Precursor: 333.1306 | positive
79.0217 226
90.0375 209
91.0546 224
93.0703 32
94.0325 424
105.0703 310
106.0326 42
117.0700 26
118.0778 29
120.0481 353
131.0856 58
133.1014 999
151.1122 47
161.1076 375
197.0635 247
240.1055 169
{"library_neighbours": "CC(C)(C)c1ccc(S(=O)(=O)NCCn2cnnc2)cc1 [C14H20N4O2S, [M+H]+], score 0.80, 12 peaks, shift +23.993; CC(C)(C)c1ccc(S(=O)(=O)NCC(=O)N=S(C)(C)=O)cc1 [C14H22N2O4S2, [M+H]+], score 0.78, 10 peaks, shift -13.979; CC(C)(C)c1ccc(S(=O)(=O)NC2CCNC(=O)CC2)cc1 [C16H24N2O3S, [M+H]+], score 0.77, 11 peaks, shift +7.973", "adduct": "[M+H]+", "neutral_mass": "332.1228", "formula": "C14H24N2O3S2", "precursor_ion": "C14H25N2O3S2+", "fragments": "240.1055 C12H18NO2S+, 197.0635 C10H13O2S+, 133.1014 C10H13+, 131.0856 C10H11+, 120.0481 C4H10NOS+, 106.0326 C3H8NOS+, 94.0325 C2H8NOS+, 90.0375 C3H8NS+", "smiles": "CC(C)(C)c1ccc(S(=O)(=O)NCCN=S(C)(C)=O)cc1", "name": "{[2-(4-tert-butylbenzenesulfonamido)ethyl]imino}dimethyl-lambda6-sulfanone", "instrument": "Bruker timsTOF Pro 2", "collision_energy": "40 eV", "ccs": "183.2"}
